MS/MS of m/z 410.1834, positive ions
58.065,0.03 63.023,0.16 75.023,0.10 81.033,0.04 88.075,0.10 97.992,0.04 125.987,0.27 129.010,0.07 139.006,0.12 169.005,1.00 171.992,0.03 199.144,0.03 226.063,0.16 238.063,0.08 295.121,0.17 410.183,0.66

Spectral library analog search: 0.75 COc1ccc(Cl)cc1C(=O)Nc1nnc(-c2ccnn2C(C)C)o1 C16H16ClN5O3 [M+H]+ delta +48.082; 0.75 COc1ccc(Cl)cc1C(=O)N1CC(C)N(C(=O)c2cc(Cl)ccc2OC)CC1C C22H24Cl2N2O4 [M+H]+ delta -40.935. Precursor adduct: [M+H]+. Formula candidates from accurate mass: C15H29Cl2N7O2 (+0.4 ppm), C20H28ClN3O4 (-1.7 ppm), C17H31NO8S (-2.2 ppm), C17H29ClFN3O5 (-4.5 ppm); 53 CHNOPSFCl formulas within 5 ppm. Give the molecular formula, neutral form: C20H28ClN3O4. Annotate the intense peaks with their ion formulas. 295.121 C15H20ClN2O2+; 169.005 C8H6ClO2+; 125.987 C6H3ClO+. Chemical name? 3-[4-(5-CHLORO-2-METHOXYBENZOYL)-1,4-DIAZEPAN-1-YL]-1-(2-METHOXYETHYL)PYRROLIDIN-2-ONE. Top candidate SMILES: COCCN1CCC(N2CCCN(C(=O)c3cc(Cl)ccc3OC)CC2)C1=O. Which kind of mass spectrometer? Orbitrap ID-X, MSn scans merged into one pseudo-MS2. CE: merged NCE 20/40/45/60.
